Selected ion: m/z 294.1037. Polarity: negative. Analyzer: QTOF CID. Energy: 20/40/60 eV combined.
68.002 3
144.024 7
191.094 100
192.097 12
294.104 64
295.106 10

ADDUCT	[M-H]-
FORMULA	C12H17N5O2S
RDBE	7
GROUPS	amide; methoxy; pyrazole
NAME	N-[3-(methoxymethyl)-1,2,4-thiadiazol-5-yl]-2-(1,3,5-trimethyl-1H-pyrazol-4-yl)acetamide
SMILES	N(C(=O)Cc1c(C)nn(C)c1C)c1nc(COC)ns1
